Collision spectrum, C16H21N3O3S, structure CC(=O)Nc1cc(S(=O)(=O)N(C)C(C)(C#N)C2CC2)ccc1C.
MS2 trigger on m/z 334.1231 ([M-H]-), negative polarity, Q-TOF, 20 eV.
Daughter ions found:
(334.1228 100%) C16H20N3O3S-, (307.1120 96%) C15H19N2O3S-, (211.0311 6%), (147.0687 12%) C9H9NO-
CCS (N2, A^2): 185.3
